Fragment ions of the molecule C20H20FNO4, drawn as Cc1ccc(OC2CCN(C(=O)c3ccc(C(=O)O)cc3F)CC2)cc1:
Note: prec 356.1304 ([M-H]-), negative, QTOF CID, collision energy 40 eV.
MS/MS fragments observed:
strong (>30%): 107.0505 [C7H7O-]
medium (5-30%): 106.0428 [C7H6O-] 312.1414 [C19H19FNO2-]
CCS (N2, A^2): 202.4
